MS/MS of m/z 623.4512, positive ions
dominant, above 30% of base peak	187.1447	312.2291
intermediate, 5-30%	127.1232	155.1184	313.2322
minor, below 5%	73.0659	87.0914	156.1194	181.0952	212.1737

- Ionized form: [2M+H]+
- Deduce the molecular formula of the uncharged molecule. C16H29N3O3
- Equivalents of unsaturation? 4
- Propose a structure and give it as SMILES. COC(C)(C)C(=O)N1CCN(C(=O)NC2CCCCC2)CC1
- Which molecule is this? N-cyclohexyl-4-(2-methoxy-2-methylpropanoyl)piperazine-1-carboxamide
- Which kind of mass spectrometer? Bruker timsTOF Pro 2
- Which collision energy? stepped 20/40/60 eV
- Collision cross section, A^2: 262.3
